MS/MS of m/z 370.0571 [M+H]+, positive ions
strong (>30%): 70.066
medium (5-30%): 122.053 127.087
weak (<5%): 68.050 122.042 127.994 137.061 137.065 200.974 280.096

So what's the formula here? C15H17BrFN3O2. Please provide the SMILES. O=C(NCCc1cc(Br)ccc1F)N1CC(=O)N(C2CC2)C1. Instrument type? Bruker timsTOF Pro 2. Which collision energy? 40 eV. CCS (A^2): 178.0.
